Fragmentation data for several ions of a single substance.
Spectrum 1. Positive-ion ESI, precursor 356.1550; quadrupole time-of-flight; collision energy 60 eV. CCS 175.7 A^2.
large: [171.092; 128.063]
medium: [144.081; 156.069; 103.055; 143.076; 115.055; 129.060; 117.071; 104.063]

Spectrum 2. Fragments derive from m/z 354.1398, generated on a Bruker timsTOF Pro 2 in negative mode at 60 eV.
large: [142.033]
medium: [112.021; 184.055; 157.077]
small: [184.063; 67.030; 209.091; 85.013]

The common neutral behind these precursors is 355.1477 from 356.1550 as [M+H]+, 355.1471 from 354.1398 as [M-H]-.
1. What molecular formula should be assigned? C18H21N5OS
2. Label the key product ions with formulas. from the [M-H]- precursor, 184.055 C7H10N3OS-, 157.077 C10H9N2-
3. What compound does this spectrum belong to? N-{[2-methyl-4-(1H-pyrazol-1-yl)phenyl]methyl}-3-(oxan-4-yl)-1,2,4-thiadiazol-5-amine
4. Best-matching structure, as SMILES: Cc1cc(-n2cccn2)ccc1CNc1nc(C2CCOCC2)ns1
